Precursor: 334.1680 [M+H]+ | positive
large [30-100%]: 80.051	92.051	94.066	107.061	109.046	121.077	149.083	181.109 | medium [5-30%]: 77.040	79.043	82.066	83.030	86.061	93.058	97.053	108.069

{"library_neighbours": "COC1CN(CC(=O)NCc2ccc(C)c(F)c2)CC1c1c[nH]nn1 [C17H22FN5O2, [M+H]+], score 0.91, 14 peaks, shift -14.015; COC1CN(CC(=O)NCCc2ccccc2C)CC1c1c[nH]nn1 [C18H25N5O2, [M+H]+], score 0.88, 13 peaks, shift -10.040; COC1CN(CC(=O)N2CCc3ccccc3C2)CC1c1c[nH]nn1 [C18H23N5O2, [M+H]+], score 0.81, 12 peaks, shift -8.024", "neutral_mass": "333.1601", "formula": "C16H20FN5O2", "fragments": "181.109 C8H13N4O+; 149.083 C7H9N4+; 109.046 C7H6F+; 86.061 C4H8NO+; 82.066 C5H8N+", "rdbe": "9", "smiles": "COC1CN(CC(=O)NCc2ccccc2F)CC1c1c[nH]nn1", "instrument": "Bruker timsTOF Pro 2", "collision_energy": "60 eV", "ccs": "183.0"}
